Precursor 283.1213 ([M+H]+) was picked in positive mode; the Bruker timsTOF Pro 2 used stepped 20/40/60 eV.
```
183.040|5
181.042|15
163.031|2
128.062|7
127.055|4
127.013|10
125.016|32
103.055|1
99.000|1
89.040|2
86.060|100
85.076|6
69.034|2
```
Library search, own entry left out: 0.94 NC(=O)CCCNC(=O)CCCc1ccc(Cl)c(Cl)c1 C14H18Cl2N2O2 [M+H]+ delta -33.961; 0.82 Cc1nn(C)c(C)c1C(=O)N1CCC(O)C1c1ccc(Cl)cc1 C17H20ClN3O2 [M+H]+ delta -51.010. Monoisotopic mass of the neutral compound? 282.1135. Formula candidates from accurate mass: C14H19ClN2O2 (+1.8 ppm), C12H15FN4O3 (+4.3 ppm), C20H14N2 (-5.9 ppm), C15H14N4O2 (+8.3 ppm), C17H15FN2O (-10.0 ppm); 28 CHNOPSFCl formulas within 10 ppm. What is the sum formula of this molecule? C14H19ClN2O2. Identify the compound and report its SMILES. N(CCCC(N)=O)C(=O)CCCc1ccc(Cl)cc1.
